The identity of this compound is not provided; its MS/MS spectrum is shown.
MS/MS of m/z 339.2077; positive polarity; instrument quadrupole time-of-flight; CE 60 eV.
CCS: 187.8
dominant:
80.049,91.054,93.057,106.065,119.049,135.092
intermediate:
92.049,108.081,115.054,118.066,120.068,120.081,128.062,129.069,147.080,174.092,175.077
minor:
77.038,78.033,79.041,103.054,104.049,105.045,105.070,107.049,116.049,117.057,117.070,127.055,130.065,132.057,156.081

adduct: [M+H]+
neutral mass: 338.1994
precursor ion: C21H27N2O2+
fragments: 175.077 C11H11O2+, 135.092 C8H11N2+, 119.049 C8H7O+, 108.081 C7H10N+, 106.065 C7H8N+, 93.057 C6H7N+, 91.054 C7H7+, 80.049 C5H6N+
diagnostic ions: 91.054 = benzyl/tropylium
formula: C21H26N2O2
rdbe: 10
groups: amide; benzene ring; pyridine
smiles: CCC(c1ccncc1)N(CC)C(=O)c1cccc(C2CCOC2)c1
